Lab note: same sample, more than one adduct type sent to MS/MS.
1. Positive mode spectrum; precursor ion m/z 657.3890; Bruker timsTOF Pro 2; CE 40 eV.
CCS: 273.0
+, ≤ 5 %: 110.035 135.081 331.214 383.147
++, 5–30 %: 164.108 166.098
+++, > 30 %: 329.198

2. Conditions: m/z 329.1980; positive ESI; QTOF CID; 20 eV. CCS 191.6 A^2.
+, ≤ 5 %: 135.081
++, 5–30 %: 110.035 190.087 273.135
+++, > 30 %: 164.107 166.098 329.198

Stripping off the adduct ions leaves 328.1909 from 657.3890 as [2M+H]+, 328.1907 from 329.1980 as [M+H]+.
Q: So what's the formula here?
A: C18H24N4O2
Q: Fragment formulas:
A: from the [M+H]+ precursor, 273.135 C14H17N4O2+; 190.087 C11H12NO2+; 166.098 C8H12N3O+; 164.107 C10H14NO+; 110.035 C4H4N3O+
Q: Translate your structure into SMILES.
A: COc1cccc2c1CCN(C(=O)Nc1cnn(CC(C)C)c1)C2
